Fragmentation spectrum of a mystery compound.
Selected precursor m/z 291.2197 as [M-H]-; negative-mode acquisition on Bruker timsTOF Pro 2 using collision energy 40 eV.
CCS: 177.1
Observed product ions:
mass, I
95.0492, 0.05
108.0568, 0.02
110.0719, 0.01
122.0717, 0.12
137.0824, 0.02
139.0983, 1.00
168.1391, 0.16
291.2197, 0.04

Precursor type [M-H]-; M(neutral) = 291.2197 + 1.0073 = 292.2270 Da.
My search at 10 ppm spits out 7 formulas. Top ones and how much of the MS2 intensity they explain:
C13H29FN4O2 -1.6 ppm, 11%
C16H28N4O +2.3 ppm, 100%
C14H33N2O2P -3.4 ppm, 86%
C9H25FN10 +7.6 ppm, 88%
Fragment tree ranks C16H28N4O first (+2.3 ppm, RDBE 5).
Given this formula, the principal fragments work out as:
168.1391 C10H18NO-, loss of C6H9N3
139.0983 C6H11N4-, loss of C10H16O
122.0717 C6H8N3-, loss of C10H19NO
95.0492 C6H7O-, loss of C10H20N4
Which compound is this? (1r,4r)-N-[3-(5-methyl-1H-1,2,4-triazol-3-yl)propyl]-4-(propan-2-yl)cyclohexane-1-carboxamide, C16H28N4O, SMILES N(CCCc1n[nH]c(C)n1)C(=O)C1CCC(C(C)C)CC1.
